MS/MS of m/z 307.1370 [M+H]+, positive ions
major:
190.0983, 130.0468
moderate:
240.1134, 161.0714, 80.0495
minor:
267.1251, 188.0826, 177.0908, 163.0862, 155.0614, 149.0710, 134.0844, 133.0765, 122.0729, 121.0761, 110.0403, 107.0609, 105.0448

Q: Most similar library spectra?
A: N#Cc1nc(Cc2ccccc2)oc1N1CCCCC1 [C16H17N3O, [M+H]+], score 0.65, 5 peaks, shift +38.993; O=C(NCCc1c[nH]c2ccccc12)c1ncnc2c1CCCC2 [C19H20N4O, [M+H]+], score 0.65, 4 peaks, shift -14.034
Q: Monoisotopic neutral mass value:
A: 306.1292
Q: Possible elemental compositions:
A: C17H20ClFN2 (-0.6 ppm), C15H16F2N4O (+1.7 ppm), C17H22O3S (+2.5 ppm), C15H19FN4S (-5.6 ppm), C10H16F6N4 (+5.9 ppm); 34 CHNOPSFCl formulas within 10 ppm
Q: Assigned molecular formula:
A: C15H16F2N4O
Q: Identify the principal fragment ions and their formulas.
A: 190.0983 C10H12N3O+, 161.0714 C9H9N2O+, 130.0468 C6H6F2N+
Q: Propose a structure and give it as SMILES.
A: O=C1CCCN1c1ccc(NCc2cccn2C(F)F)nc1
Q: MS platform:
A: Bruker timsTOF Pro 2
Q: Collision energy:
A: 40 eV
Q: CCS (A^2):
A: 168.0
